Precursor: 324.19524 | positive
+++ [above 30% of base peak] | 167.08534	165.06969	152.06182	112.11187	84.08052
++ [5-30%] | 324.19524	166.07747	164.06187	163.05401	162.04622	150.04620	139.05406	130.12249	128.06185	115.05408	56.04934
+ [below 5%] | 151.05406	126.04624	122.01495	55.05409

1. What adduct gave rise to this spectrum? [M+H]+
2. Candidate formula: C21H25NO2
3. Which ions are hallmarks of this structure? 84.08052 = tetrahydropyridinium (piperidine type)
4. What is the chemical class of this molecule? Diphenylmethanes
5. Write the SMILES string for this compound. CCN1CCCC(OC(=O)C(c2ccccc2)c2ccccc2)C1
6. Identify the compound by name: piperidolate
7. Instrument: Orbitrap ID-X, MSn scans merged into one pseudo-MS2
8. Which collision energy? stepped or merged NCE 20/30/40/60
